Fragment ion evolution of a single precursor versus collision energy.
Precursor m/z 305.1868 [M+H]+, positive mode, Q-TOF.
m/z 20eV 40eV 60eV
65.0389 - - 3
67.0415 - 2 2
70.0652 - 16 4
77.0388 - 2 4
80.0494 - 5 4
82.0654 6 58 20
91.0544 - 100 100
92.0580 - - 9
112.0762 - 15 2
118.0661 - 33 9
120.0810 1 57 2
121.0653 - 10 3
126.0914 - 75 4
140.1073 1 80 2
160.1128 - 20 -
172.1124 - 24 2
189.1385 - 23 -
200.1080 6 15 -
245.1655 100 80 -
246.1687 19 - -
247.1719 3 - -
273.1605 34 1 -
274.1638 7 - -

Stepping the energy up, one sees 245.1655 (C15H21N2O+) lose its lead to 91.0544 (C7H7+).
fragments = 273.1605 C16H21N2O2+, 245.1655 C15H21N2O+, 200.1080 C13H14NO+, 189.1385 C12H17N2+, 172.1124 C12H14N+, 160.1128 C11H14N+, 140.1073 C8H14NO+, 126.0914 C7H12NO+
formula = C17H24N2O3
smiles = CCC(=O)NC1CCN(C(=O)C(OC)c2ccccc2)CC1
name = N-{1-[(2R)-2-methoxy-2-phenylacetyl]piperidin-4-yl}propanamide
